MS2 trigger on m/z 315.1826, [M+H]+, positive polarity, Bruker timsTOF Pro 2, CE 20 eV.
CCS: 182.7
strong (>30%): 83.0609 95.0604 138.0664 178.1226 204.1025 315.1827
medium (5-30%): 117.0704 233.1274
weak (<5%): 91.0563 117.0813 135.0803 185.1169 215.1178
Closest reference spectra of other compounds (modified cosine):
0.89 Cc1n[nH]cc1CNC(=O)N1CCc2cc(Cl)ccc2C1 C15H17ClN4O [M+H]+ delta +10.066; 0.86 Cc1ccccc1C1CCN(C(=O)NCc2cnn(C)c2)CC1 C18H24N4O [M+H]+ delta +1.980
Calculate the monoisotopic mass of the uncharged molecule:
314.1743
Give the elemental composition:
C17H22N4O2
From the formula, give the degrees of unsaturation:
9
Proposed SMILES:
Cn1cc(CNC(=O)N2CCOC(Cc3ccccc3)C2)cn1
